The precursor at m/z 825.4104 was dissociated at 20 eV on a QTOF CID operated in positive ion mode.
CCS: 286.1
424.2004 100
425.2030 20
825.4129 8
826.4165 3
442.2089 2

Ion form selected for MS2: [2M+Na]+. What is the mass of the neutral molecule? 401.2103. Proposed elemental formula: C25H27N3O2. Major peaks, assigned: 424.2004 C25H27N3NaO2+.
